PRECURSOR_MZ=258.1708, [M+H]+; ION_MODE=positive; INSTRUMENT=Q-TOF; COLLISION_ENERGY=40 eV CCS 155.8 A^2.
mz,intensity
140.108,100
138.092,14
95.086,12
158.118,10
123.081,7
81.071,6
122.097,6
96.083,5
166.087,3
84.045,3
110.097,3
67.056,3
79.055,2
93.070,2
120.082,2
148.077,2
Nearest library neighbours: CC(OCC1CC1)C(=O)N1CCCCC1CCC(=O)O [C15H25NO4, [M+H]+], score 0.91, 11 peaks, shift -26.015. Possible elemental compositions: C14H19N5 (-2.0 ppm), C13H23NO4 (+3.2 ppm), C11H20FN5O (-6.5 ppm), C13H24ClN3 (-9.1 ppm); 5 CHNOPSFCl formulas within 10 ppm. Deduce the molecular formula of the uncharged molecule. C13H23NO4. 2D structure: O(C)C(C)CC(=O)N1CCCCC1CCC(=O)O.
